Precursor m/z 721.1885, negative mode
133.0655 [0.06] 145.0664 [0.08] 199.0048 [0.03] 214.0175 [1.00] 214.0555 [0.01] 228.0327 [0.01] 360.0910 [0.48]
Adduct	[2M-H]-
Neutral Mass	361.0984
Formula	C18H19NO5S
Fragments	360.0910 C18H18NO5S-, 214.0175 C8H8NO4S-, 145.0664 C10H9O-, 133.0655 C9H9O-
Smiles	O=S(=O)(NCC1CCOc2ccccc21)c1cccc2c1OCCO2
Name	N-[(3,4-dihydro-2H-1-benzopyran-4-yl)methyl]-2,3-dihydro-1,4-benzodioxine-5-sulfonamide
Instrument	Bruker timsTOF Pro 2
Collision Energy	60 eV
Ccs	252.7
